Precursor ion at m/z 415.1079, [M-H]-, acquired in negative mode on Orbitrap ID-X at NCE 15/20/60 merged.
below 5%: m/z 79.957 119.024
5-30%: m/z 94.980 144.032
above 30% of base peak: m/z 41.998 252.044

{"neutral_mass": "416.1154", "candidate_formulas": "C19H20N4O5S (-0.6 ppm), C20H21FN4OS2 (+2.6 ppm), C10H20F4N4O9 (-3.5 ppm); 112 CHNOPSFCl formulas within 5 ppm", "formula": "C19H20N4O5S", "precursor_ion": "C19H19N4O5S-", "smiles": "COc1ccccc1CNC(=O)c1nnc(-c2ccc(S(=O)(=O)N(C)C)cc2)o1", "name": "5-[4-(DIMETHYLSULFAMOYL)PHENYL]-N-[(2-METHOXYPHENYL)METHYL]-1,3,4-OXADIAZOLE-2-CARBOXAMIDE"}
